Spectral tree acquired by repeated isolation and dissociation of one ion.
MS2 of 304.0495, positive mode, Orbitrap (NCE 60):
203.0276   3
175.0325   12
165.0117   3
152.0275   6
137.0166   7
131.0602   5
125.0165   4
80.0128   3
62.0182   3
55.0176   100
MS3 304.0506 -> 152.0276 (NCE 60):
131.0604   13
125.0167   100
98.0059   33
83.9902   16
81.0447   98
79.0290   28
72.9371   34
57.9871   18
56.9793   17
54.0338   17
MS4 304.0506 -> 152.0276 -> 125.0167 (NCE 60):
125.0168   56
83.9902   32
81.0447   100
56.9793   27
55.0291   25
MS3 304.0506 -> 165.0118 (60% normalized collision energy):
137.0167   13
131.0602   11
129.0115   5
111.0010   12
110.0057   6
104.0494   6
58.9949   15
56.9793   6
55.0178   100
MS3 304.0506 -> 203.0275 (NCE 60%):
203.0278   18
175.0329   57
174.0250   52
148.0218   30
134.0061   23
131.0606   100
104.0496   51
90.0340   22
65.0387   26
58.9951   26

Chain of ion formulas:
C12H10N5O3S+ -(C5H5N3O2)-> C7H5N2OS+
What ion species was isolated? [M+H]+. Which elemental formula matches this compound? C12H9N5O3S. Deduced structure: NC(=O)c1ccc(=O)n(Cc2cc(=O)n3ccsc3n2)n1.
